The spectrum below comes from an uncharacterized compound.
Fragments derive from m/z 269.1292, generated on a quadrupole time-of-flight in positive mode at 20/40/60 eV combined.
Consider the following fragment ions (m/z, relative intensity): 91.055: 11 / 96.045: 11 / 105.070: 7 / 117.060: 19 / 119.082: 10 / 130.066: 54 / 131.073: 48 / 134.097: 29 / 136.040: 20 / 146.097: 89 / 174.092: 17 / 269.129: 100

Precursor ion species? [M+H]+
So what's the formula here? C16H16N2O2
Q: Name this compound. 1-(5-methyl-2,3-dihydro-1H-indol-1-yl)-2-(pyridin-3-yloxy)ethan-1-one
Best-matching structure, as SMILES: Cc1ccc2c(c1)CCN2C(=O)COc1cccnc1
